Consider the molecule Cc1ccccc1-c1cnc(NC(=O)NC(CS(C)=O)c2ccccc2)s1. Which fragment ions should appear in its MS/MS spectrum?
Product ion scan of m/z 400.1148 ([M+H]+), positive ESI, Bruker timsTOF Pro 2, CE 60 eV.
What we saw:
strong (> 30 %): 104.062, 217.043. medium (5–30 %): 78.047, 91.054, 103.055, 115.055, 116.062, 130.066, 134.019, 149.043. weak (≤ 5 %): 85.970, 106.066, 119.050, 120.058, 120.081, 147.027, 167.053.
